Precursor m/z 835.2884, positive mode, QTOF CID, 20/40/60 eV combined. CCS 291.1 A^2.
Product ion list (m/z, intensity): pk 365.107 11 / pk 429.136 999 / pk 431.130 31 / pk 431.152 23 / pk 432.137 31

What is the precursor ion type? [2M+Na]+. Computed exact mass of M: 406.1475. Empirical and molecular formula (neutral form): C19H23FN4O3S.
